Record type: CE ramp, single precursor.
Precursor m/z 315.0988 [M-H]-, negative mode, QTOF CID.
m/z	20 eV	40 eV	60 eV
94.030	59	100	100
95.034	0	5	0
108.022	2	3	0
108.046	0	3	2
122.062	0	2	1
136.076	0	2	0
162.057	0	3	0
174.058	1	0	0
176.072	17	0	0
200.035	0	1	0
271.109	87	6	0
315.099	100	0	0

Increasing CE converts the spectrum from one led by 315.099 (C16H15N2O5-) to one led by 94.030 (C5H4NO-).
FRAGMENTS	271.109 C15H15N2O3-; 176.072 C10H10NO2-; 94.030 C5H4NO-
FORMULA	C16H16N2O5
SMILES	O=C(O)C1CCCN1C(=O)c1ccc(Cn2ccccc2=O)o1
